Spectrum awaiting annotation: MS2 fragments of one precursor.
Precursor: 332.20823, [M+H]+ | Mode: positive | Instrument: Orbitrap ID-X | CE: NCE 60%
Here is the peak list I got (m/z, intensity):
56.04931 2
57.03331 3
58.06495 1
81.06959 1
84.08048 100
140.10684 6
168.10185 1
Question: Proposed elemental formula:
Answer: C17H25N5O2
Question: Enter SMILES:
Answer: CCC(=O)N1CCCCC1C(=O)N1CCN(c2ncccn2)CC1
